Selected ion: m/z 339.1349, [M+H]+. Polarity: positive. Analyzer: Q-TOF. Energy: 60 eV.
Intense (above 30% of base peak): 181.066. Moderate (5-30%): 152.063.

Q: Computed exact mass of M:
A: 338.1267
Q: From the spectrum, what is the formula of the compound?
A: C19H18N2O4
Q: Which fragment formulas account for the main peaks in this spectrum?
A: 181.066 C13H9O+; 152.063 C12H8+
Q: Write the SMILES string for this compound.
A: NC(=O)C1CN(C(=O)C2c3ccccc3Oc3ccccc32)CCO1
